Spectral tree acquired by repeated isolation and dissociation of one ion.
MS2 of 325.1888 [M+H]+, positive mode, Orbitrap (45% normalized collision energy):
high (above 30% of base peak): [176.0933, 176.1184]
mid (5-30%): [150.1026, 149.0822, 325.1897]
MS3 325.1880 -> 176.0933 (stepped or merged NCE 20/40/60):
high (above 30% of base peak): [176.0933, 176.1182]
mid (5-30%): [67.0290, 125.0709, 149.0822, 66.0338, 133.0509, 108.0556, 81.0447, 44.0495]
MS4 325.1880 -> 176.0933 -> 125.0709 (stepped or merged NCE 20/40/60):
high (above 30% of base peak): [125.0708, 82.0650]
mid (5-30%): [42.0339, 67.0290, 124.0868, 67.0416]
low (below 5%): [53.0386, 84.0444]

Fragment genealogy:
C16H21N8+ -(C8H11N3)-> C8H10N5+
Molecular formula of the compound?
C16H20N8
Connectivity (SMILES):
c1nc(N2CCN(c3nc(C)cc(C)n3)CC2)c2c(n1)ncn2C
